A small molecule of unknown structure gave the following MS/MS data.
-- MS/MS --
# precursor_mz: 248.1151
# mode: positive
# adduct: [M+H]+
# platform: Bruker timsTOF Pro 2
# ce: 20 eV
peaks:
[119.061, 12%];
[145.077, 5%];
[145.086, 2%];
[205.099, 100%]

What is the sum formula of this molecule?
C11H13N5O2
Does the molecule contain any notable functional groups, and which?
amide; methoxy; benzene ring
SMILES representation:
COC(C)C(=O)Nc1ccc(-c2nnn[nH]2)cc1
